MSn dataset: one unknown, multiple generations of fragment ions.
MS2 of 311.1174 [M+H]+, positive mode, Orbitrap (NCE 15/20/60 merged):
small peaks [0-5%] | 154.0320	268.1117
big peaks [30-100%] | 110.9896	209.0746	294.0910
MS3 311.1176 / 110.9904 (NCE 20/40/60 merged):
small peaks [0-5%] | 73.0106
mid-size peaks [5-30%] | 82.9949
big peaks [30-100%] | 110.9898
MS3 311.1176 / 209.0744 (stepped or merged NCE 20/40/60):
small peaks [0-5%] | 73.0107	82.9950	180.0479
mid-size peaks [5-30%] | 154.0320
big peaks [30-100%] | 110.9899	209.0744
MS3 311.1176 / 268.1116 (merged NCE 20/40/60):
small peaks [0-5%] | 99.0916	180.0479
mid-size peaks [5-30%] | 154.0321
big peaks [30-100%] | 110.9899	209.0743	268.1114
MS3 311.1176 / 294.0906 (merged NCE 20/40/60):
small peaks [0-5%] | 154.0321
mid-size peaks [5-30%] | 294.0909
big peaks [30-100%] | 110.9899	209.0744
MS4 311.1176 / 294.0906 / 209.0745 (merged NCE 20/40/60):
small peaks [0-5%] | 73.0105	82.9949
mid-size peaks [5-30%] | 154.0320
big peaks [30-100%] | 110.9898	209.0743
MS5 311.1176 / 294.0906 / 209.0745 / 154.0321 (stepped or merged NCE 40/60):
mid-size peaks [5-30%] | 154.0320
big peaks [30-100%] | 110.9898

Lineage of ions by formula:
C13H19N4O3S+, minus C8H16N4O2 gives C5H3OS+
C13H19N4O3S+, minus C3H6N2O2 gives C10H13N2OS+
C13H19N4O3S+, minus CHNO gives C12H18N3O2S+
C13H19N4O3S+, minus H3N gives C13H16N3O3S+, minus C3H3NO2 gives C10H13N2OS+, minus C3H5N gives C7H8NOS+
Give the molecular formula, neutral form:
C13H18N4O3S
Predicted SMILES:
C1CN(CCC(=O)NC(N)=O)CCN1C(=O)c1ccsc1
